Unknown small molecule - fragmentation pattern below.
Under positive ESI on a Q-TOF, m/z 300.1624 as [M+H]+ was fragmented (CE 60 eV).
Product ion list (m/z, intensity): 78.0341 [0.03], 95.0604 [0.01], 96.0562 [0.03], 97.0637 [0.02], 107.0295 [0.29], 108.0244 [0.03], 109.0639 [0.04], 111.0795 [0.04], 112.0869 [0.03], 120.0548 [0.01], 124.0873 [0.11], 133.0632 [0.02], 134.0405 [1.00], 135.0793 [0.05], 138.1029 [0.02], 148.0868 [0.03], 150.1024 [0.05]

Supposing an [M+H]+ ion, M works out to 300.1624 - 1.0073 = 299.1551 Da.
There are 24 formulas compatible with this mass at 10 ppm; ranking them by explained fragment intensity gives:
C16H18FN5 +1.7 ppm, 99%
C13H19F2N5O -2.1 ppm, 99%
C13H22FN5S -9.6 ppm, 99%
C9H26N5O2PS +2.1 ppm, 68%
C15H25NO3S -1.3 ppm, 58%
Coverage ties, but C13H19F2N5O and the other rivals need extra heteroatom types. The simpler C16H18FN5 is right (+1.7 ppm; RDBE 10).
Taking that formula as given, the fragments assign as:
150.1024 C8H12N3+, loss of C8H7FN2
135.0793 C7H9N3+, loss of C9H10FN2
134.0405 C8H5FN+, loss of C8H14N4
124.0873 C6H10N3+, loss of C10H9FN2
107.0295 C7H4F+, loss of C9H15N5
Candidate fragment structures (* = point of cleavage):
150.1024 *C1CCc2nc(CC)nn2C1
135.0793 *Cc1nc2n(n1)CC(*)CC2
134.0405 *Cc1ccc(C#N)cc1F
107.0295 *Cc1ccc(*)cc1F
The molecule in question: 4-[({2-ethyl-5H,6H,7H,8H-[1,2,4]triazolo[1,5-a]pyridin-6-yl}amino)methyl]-3-fluorobenzonitrile (C16H18FN5), SMILES CCc1nc2n(n1)CC(NCc1ccc(C#N)cc1F)CC2.
